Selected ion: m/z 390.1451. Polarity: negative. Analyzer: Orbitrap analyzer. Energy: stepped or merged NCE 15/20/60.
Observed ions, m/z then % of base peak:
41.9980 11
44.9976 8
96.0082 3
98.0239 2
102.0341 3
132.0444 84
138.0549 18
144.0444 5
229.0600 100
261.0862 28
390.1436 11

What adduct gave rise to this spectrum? [M-H]-. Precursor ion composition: C22H20N3O4-. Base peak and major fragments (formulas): 261.0862 C13H13N2O4-; 229.0600 C12H9N2O3-; 144.0444 C9H6NO-; 132.0444 C8H6NO-; 44.9976 CHO2-; 41.9980 CNO-. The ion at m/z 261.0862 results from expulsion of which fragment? C9H7N. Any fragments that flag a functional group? 41.9980 = cyanate. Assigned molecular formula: C22H21N3O4. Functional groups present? ester; amide; lactam; methoxy; benzene ring; indole. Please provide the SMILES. O=C1c2ccccc2CN1CC(=O)NC(Cc1c[nH]c2ccccc12)C(=O)OC.
